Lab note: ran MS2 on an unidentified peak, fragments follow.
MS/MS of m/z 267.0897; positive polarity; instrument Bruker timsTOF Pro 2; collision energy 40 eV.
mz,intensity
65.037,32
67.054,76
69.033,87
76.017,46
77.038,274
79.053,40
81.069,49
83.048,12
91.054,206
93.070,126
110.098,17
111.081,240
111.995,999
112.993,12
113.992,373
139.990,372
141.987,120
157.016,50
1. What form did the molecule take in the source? [M+H]+
2. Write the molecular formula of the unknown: C13H15ClN2O2
3. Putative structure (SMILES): O=C(NC1CC2OCCCC12)c1ccc(Cl)cn1
4. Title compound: 5-chloro-N-{2-oxabicyclo[4.2.0]octan-7-yl}pyridine-2-carboxamide
